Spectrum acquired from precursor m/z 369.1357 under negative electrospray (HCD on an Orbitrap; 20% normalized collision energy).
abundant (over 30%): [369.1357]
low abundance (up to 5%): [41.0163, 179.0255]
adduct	[M-H]-
candidate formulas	C22H18N4O2 (0.0 ppm), C14H28ClN2O5P (+1.5 ppm), C19H27FO2S2 (-1.8 ppm), C19H19FN4O3 (-3.1 ppm), C17H26F4S2 (+4.8 ppm); 47 CHNOPSFCl formulas within 5 ppm
formula	C19H19FN4O3
smiles	Cn1cccc1C(=O)N1CCC(n2c(=O)[nH]c3ccc(F)cc3c2=O)CC1
